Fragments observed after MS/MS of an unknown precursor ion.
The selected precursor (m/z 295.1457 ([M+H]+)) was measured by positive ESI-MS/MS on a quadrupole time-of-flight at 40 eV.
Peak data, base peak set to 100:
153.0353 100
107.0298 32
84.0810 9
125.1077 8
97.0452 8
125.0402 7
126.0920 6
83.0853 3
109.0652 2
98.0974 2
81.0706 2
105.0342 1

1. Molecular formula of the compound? C15H19FN2O3
2. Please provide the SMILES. N1C(=O)CCC(NC(=O)c2ccc(CO)c(F)c2)C1(C)C
